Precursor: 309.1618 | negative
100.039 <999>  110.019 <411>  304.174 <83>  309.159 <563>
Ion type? [M-H]-. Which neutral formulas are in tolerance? C16H23FN2O3 (-0.6 ppm), C10H24FN6O2P (+2.7 ppm), C13H24F2N2O4 (-4.3 ppm), C14H22F4N2O (+7.3 ppm), C12H19FN8O (+8.0 ppm); 25 CHNOPSFCl formulas within 10 ppm. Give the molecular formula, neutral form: C16H23FN2O3. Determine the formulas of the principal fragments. 110.019 C6H3FO-, 100.039 C4H6NO2-. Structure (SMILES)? CC(CO)NC(=O)NC(C)c1ccc(OCC2CC2)c(F)c1. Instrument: Bruker timsTOF Pro 2. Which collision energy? 20/40/60 eV combined. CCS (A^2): 181.9.
